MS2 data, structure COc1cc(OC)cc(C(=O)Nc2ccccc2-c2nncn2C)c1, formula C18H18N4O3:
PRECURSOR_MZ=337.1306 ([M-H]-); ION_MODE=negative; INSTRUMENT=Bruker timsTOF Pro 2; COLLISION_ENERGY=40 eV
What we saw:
mz,intensity,formula
122.037,100,
307.085,31,C16H11N4O3-
171.066,11,C9H7N4-
185.045,10,
321.100,8,C17H13N4O3-
159.069,8,C8H7N4-
156.056,6,C9H6N3-
337.130,5,C18H17N4O3-
Ion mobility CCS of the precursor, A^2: 182.3
